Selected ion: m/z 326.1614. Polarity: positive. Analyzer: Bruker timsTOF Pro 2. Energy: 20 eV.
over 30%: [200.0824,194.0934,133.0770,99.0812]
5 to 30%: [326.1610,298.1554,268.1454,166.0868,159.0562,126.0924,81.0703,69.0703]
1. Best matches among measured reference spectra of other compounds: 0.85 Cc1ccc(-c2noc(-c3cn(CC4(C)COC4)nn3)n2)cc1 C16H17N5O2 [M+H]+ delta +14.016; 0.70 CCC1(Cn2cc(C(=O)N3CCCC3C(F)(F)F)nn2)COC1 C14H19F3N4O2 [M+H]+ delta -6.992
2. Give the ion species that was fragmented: [M+H]+
3. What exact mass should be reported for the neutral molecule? 325.1539
4. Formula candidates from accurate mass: C17H19N5O2 (+0.8 ppm), C13H24FNO7 (+1.4 ppm), C9H23N7O4S (+2.8 ppm), C11H21F2N5O4 (-6.3 ppm), C17H24FNO2S (+9.1 ppm); 30 CHNOPSFCl formulas within 10 ppm
5. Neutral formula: C17H19N5O2
6. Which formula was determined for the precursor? C17H20N5O2+
7. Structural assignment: CCC1(Cn2cc(-c3nc(-c4ccc(C)cc4)no3)nn2)COC1
8. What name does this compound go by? 5-{1-[(3-ethyloxetan-3-yl)methyl]-1H-1,2,3-triazol-4-yl}-3-(4-methylphenyl)-1,2,4-oxadiazole
